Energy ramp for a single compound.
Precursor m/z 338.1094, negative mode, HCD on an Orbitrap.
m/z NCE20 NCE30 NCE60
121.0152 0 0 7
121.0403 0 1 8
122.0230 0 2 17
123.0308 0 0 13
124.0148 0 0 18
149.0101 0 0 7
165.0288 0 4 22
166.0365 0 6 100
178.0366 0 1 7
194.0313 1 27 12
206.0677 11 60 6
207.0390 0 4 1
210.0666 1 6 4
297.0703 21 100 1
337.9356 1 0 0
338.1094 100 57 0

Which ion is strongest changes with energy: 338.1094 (C13H16N5O6-) at the low end, 166.0365 (C5H4N5O2-) at the high end.
1. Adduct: [M-H]-
2. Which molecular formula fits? C13H17N5O6
3. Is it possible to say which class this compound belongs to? Nucleosides, nucleotides, and analogues > Purine nucleosides
4. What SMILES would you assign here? C1(O)C(O)C(CO)OC1n1c(=O)n(CC=C)c2c(=O)nc(N)[nH]c21
5. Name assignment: 2-amino-9-[(2R,3R,4S,5R)-3,4-dihydroxy-5-(hydroxymethyl)oxolan-2-yl]-6-hydroxy-7-prop-2-enylpurin-8-one
